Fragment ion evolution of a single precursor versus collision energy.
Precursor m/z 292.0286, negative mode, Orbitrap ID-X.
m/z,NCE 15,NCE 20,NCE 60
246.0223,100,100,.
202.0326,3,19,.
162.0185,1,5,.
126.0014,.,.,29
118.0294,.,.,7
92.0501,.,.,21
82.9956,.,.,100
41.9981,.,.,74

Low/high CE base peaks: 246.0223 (C12H8NO3S-) / 82.9956 (C4H3S-).
What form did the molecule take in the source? [M+HCOO]-. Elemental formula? C12H9NO3S. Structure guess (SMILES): c1ccc(C(=O)O)cc1NC(=O)c1cccs1.
